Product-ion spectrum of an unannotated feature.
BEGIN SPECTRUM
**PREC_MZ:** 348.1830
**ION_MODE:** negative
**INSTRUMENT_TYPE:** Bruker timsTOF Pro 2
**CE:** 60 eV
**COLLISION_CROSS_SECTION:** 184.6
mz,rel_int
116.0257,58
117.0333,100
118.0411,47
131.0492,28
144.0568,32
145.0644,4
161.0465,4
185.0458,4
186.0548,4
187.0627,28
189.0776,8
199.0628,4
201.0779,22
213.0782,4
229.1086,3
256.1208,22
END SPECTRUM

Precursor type [M-H]-; M(neutral) = 348.1830 + 1.0073 = 349.1903 Da.
We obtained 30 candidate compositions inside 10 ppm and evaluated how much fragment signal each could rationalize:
C20H23N5O 0.0 ppm, 100%
C17H24FN5O2 -3.2 ppm, 100%
C18H28N3O2P -4.7 ppm, 95%
C19H28ClN3O -5.2 ppm, 88%
C17H27N5OS -9.6 ppm, 100%
Rather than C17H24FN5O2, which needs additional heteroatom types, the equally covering C20H23N5O is selected (0.0 ppm, RDBE 12).
Breaking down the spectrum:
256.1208 C13H14N5O-, loss of toluene (C7H8)
201.0779 C10H9N4O-, loss of C10H13N
189.0776 C9H9N4O-, loss of C11H13N
187.0627 C9H7N4O-, loss of C11H15N
185.0458 C9H5N4O-, loss of C11H17N
118.0411 C6H4N3-, loss of C14H18N2O
116.0257 C6H2N3-, loss of C14H20N2O
Identified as CC1CN(Cc2ccccc2)CCCN1C(=O)c1cncc2nc[nH]c12 (molecular formula C20H23N5O).
